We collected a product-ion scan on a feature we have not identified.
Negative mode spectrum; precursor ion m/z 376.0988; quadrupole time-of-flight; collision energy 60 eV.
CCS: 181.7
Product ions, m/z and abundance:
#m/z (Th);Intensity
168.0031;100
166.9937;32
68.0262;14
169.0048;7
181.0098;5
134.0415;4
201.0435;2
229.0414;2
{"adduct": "[M-H]-", "formula": "C17H17ClFN5O2", "smiles": "C1CCN(C(=O)c2[nH]c3ccc(F)cc3c2Cl)CC1(O)Cn1ccnn1"}
